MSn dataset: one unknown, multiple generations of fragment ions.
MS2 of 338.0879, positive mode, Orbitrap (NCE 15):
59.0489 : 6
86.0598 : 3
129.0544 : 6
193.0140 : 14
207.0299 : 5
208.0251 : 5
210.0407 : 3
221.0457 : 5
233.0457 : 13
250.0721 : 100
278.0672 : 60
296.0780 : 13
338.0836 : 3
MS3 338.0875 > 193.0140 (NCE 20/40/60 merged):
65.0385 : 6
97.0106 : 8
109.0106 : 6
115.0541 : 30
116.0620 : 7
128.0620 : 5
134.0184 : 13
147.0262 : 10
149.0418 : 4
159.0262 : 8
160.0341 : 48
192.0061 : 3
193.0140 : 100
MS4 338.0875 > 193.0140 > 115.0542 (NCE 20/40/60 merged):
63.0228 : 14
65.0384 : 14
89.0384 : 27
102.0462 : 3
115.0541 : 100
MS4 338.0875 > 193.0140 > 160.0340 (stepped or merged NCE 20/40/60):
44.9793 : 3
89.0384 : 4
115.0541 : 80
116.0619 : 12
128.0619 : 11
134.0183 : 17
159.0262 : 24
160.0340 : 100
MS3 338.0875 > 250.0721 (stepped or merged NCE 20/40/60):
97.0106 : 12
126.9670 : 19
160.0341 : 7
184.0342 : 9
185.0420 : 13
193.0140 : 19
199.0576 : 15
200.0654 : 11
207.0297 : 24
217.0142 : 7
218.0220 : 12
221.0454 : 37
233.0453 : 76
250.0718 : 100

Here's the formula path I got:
C16H20NO3S2+ -(C6H11NO3)-> C10H9S2+ -(HS)-> C10H8S+
C16H20NO3S2+ -(C3H4O3)-> C13H16NS2+
Question: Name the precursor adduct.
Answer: [M+H]+
Question: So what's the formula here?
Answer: C16H19NO3S2
Question: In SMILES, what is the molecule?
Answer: CC(=O)OC(C)(C)C(=O)NCCc1ccc(-c2cccs2)s1
